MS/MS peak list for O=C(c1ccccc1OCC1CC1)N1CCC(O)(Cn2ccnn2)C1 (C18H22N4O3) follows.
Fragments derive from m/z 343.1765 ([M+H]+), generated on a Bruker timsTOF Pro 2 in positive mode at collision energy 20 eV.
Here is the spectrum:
100.076: 43 C5H10NO+; 121.029: 42 C7H5O2+; 124.087: 93 C6H10N3+; 169.109: 277 C7H13N4O+; 175.076: 130 C11H11O2+; 223.156: 436; 289.130: 210 C14H17N4O3+; 343.177: 1000 C18H23N4O3+
Ion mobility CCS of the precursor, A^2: 178.7
